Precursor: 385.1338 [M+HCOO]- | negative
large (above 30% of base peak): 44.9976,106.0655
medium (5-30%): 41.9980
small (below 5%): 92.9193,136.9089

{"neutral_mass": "340.1358", "formula": "C18H20N4OS", "fragments": "106.0655 C7H8N-; 41.9980 CNO-", "smiles": "c1ccc(NC(=O)NCCc2nc(-c3cccs3)cn2C)c(C)c1", "instrument": "Orbitrap ID-X", "collision_energy": "NCE 60%"}
